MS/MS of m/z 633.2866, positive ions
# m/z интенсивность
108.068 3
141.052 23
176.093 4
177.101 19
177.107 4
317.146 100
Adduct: [2M+H]+
Formula: C18H18F2N2O
Fragments: 317.146 C18H19F2N2O+; 177.101 C10H13N2O+; 176.093 C10H12N2O+
Smiles: CC(Nc1ccc2c(c1)CCCC(=O)N2)c1ccc(F)cc1F
Instrument: Bruker timsTOF Pro 2
Collision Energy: stepped 20/40/60 eV
Ccs: 278.5
